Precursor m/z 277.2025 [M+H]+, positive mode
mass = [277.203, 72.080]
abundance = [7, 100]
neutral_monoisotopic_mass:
276.1950
Give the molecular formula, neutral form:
C15H24N4O
Can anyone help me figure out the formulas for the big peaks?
72.080 C4H10N+
Loss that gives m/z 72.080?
C11H15N3O
Structure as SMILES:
CN(C)CCn1ccc(NC(=O)C2CC23CCCC3)n1
Name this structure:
N-{1-[2-(dimethylamino)ethyl]-1H-pyrazol-3-yl}spiro[2.4]heptane-1-carboxamide
MS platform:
Orbitrap ID-X
Which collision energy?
NCE 30%
